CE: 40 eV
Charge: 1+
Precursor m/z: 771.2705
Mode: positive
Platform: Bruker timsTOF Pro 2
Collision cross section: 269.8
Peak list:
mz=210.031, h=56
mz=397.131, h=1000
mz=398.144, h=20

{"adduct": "[2M+Na]+", "neutral_mass": "374.1413", "precursor_ion": "C36H44N8NaO6S2+", "fragments": "397.131 C18H22N4NaO3S+; 210.031 C6H9N3NaO2S+", "formula": "C18H22N4O3S", "rdbe": "10", "groups": "sulfonamide; urea; benzene ring; pyridine", "smiles": "CNS(=O)(=O)c1ccc(NC(=O)NC2(c3ccccc3)CCCC2)nc1", "name": "1-[5-(methylsulfamoyl)pyridin-2-yl]-3-(1-phenylcyclopentyl)urea"}
